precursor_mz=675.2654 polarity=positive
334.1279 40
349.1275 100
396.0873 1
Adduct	[2M+Na]+
Formula	C17H18N4O3
Instrument	Bruker timsTOF Pro 2
Collision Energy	20/40/60 eV combined
Ccs	255.2
